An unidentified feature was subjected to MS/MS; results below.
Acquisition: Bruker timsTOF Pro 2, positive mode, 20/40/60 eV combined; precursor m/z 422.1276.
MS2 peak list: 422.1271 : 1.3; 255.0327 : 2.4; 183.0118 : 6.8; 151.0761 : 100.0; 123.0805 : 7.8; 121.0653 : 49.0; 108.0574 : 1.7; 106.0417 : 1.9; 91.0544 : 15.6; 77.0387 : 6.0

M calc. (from [M+H]+): 422.1276 - 1.0073 = 421.1203 Da
195 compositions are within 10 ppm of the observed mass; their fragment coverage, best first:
C13H23N7O5S2 +0.3 ppm, 100%
C21H19N5O3S -1.3 ppm, 100%
C20H23NO7S +1.9 ppm, 100%
Equally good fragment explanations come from C20H23NO7S and C13H23N7O5S2. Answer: C20H23NO7S, with +1.9 ppm error and RDBE 10.
Can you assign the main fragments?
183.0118 C8H7O3S+, loss of C12H17NO4
151.0761 C9H11O2+, loss of C11H13NO5S
123.0805 C8H11O+, loss of C12H13NO6S
121.0653 C8H9O+, loss of C12H15NO6S
91.0544 C7H7+, loss of C13H17NO7S; benzyl/tropylium
77.0387 C6H5+, loss of C14H19NO7S; phenyl
Structure: COc1ccc(OC)c(CNC(=O)CCS(=O)(=O)c2ccc3c(c2)OCCO3)c1 (C20H23NO7S).
